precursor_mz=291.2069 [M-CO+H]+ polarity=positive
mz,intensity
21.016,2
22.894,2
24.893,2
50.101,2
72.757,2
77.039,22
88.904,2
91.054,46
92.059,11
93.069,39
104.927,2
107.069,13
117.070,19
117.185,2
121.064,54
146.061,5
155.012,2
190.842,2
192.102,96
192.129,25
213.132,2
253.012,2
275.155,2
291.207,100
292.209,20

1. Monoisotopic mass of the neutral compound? 318.1943
2. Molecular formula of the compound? C18H26N2O3
3. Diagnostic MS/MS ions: 77.039 = phenyl
4. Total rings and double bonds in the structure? 7
5. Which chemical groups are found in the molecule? methoxy, urea, benzene ring
6. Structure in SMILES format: COc1ccc(C)cc1C1(CNC(=O)N2CCC2)CCOCC1
7. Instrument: Bruker timsTOF Pro 2
8. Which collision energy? 20/40/60 eV combined
9. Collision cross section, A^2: 168.1
